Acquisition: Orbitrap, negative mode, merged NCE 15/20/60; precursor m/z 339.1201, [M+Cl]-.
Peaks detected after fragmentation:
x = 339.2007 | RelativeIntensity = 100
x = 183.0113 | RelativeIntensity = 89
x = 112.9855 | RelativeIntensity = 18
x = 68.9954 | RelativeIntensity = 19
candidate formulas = C15H25FO3S (-0.5 ppm), C11H24N6S2 (+1.0 ppm), C13H19F3N4O (-1.3 ppm), C10H20N6O5 (+3.9 ppm), C8H22F2N6O2S (+4.6 ppm); 11 CHNOPSFCl formulas within 5 ppm
formula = C13H19F3N4O
precursor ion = C13H19ClF3N4O-
fragments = 68.9954 CF3-
smiles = Cn1cc(CC(=O)NC2CCN(CC(F)(F)F)CC2)cn1
name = 2-(1-methyl-1H-pyrazol-4-yl)-N-[1-(2,2,2-trifluoroethyl)piperidin-4-yl]acetamide
